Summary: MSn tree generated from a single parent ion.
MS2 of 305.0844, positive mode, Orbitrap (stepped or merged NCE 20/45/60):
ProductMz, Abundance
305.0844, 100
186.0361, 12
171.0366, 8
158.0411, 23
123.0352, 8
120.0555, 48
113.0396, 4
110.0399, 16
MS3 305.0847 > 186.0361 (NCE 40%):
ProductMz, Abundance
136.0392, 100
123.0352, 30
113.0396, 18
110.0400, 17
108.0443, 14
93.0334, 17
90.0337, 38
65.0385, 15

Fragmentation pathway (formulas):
C14H11F2N4O2+ -(C6H5N3)-> C8H6F2NO2+
Adduct: [M+H]+
Formula: C14H10F2N4O2
Smiles: n12ccnc1ccc(C(=O)Nc1cccc(OC(F)F)c1)n2
